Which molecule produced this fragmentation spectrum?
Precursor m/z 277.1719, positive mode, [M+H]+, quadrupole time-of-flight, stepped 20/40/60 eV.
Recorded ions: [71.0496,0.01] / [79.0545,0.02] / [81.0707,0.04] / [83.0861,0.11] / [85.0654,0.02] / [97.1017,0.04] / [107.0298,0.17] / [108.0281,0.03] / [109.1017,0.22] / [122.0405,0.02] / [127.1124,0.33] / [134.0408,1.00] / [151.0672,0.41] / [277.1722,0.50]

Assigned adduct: [M+H]+. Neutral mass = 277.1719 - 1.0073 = 276.1646 Da.
13 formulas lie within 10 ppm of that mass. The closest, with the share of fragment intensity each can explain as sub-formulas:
C16H21FN2O +3.0 ppm, 99%
C8H20N8O3 -4.4 ppm, 34%
C13H25FN2OS -9.2 ppm, 34%
C11H24N4O2S +9.5 ppm, 92%
Peak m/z 107.0298 is consistent with C7H4F+, a subformula of C16H21FN2O but not of C11H24N4O2S.
Record: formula C16H21FN2O; mass accuracy +3.0 ppm; RDBE 7; chosen by fragment support.
My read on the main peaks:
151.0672 C8H8FN2+, loss of C8H14O
134.0408 C8H5FN+, loss of C8H17NO
127.1124 C8H15O+, loss of C8H7FN2
109.1017 C8H13+, loss of C8H9FN2O
107.0298 C7H4F+, loss of C9H18N2O
97.1017 C7H13+, loss of C9H9FN2O
83.0861 C6H11+, loss of C10H11FN2O
81.0707 C6H9+, loss of C10H13FN2O
Confirmed: CC(CC1CCOCC1)NCc1cc(C#N)ccc1F (C16H21FN2O).
